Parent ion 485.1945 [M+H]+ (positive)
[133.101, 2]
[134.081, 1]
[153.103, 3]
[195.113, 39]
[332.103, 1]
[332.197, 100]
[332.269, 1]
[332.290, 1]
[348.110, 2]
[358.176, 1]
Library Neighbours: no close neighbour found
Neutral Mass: 484.1877
Candidate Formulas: C25H29ClN4O4 (-1.1 ppm), C23H33O9P (+2.1 ppm), C34H28OS (+2.3 ppm), C26H25ClN8 (-3.8 ppm); 158 CHNOPSFCl formulas within 5 ppm
Formula: C25H29ClN4O4
Smiles: c1cc(OCC)ccc1NC(=O)CC1C(=O)NC2CCCCC2N1C(=O)Nc1cccc(Cl)c1
Name: N-(3-chlorophenyl)-2-[2-(4-ethoxyanilino)-2-oxoethyl]-3-oxooctahydro-1(2H)-quinoxalinecarboxamide
Instrument: Orbitrap ID-X
Collision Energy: NCE 15
